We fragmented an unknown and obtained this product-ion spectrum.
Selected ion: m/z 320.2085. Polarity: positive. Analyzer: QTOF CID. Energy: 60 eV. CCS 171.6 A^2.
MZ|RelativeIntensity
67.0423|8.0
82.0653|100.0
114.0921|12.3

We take [M+H]+, so the intact neutral weighs 320.2085 - 1.0073 = 319.2012 Da.
Accurate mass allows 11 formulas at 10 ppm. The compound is C16H25N5O2 (+1.2 ppm, 7 rings plus double bonds).
Can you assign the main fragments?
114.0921 C6H12NO+, loss of C10H14N4O
82.0653 C5H8N+, loss of C11H18N4O2
67.0423 C4H5N+, loss of C12H21N4O2
Taken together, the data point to n1ncccc1NC1CCN(C(=O)C2CC(OC)CN2C)CC1 (C16H25N5O2).
The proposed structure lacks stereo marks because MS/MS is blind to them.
